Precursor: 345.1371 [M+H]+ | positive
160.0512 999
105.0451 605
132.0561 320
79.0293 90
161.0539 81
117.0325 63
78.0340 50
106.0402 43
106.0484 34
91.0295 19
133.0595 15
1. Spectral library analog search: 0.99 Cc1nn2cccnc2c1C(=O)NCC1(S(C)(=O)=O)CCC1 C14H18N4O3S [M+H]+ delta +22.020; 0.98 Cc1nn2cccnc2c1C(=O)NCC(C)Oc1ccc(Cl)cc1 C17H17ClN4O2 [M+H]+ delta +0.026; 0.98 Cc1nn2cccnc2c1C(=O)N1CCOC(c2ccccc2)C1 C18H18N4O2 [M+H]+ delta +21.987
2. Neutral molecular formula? C17H17FN4O3
3. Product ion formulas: 132.0561 C7H6N3+; 117.0325 C8H5O+
4. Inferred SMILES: c1ccc(F)cc1OCC(O)CNC(=O)c1c(C)nn2cccnc12
5. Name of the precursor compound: N-[3-(3-fluorophenoxy)-2-hydroxypropyl]-2-methylpyrazolo[1,5-a]pyrimidine-3-carboxamide
6. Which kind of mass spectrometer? Bruker timsTOF Pro 2
7. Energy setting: 60 eV
